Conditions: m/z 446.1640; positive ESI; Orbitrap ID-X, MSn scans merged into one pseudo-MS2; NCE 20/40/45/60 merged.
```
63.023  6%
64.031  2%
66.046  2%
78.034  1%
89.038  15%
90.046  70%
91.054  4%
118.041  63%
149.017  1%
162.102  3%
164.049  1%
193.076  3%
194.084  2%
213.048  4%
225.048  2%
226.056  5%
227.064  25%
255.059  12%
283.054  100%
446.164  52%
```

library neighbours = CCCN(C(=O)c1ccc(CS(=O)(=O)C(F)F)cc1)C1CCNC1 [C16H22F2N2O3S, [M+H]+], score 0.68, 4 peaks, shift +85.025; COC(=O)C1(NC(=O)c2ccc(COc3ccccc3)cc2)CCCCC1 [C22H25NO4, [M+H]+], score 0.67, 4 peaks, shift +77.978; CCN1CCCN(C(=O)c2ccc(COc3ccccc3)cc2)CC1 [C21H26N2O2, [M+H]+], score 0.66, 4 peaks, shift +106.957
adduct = [M+H]+
candidate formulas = C24H23N5O2S (-1.2 ppm), C21H21F2N5O4 (+1.3 ppm), C19H26F2N3O5P (-2.4 ppm), C22H22F3N5S (+4.3 ppm), C24H28FNO2S2 (+4.9 ppm); 101 CHNOPSFCl formulas within 5 ppm
formula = C24H23N5O2S
fragments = 283.054 C15H11N2O2S+; 255.059 C14H11N2OS+; 227.064 C13H11N2S+; 226.056 C13H10N2S+; 118.041 C8H6O+; 90.046 C7H6+; 89.038 C7H5+; 63.023 C5H3+
diagnostic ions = 91.054 = benzyl/tropylium
groups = amide; lactam; thioether; benzene ring; pyridine; piperazine
smiles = O=C(c1ccc(CN2C(=O)CSc3ncccc32)cc1)N1CCN(c2ccccn2)CC1
name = 1-({4-[4-(PYRIDIN-2-YL)PIPERAZINE-1-CARBONYL]PHENYL}METHYL)-1H,2H,3H-PYRIDO[2,3-B][1,4]THIAZIN-2-ONE
